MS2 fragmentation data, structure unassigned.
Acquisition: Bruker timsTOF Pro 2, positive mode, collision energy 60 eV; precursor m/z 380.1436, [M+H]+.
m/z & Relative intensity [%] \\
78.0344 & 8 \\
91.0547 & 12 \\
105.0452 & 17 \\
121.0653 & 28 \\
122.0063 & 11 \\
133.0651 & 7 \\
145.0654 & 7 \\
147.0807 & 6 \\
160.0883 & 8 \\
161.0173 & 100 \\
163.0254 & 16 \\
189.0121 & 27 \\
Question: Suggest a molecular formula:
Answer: C21H21N3O2S
Question: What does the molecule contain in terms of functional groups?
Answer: amide; methoxy; benzene ring; pyridine; piperidine; thiazole
Question: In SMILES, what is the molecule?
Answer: COc1cccc(C2CCN(C(=O)c3cnc(-c4ccccn4)s3)CC2)c1
